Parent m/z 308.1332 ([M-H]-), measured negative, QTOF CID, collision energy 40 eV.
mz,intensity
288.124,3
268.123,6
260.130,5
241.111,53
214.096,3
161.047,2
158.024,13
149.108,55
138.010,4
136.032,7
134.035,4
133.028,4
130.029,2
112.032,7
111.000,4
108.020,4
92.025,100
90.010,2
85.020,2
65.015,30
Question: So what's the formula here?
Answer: C14H17F2N5O
Question: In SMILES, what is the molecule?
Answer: O=C(Nc1cnn(C(F)F)c1)c1cc(C2CCCCC2)n[nH]1
Question: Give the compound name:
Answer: 3-cyclohexyl-N-[1-(difluoromethyl)-1H-pyrazol-4-yl]-1H-pyrazole-5-carboxamide
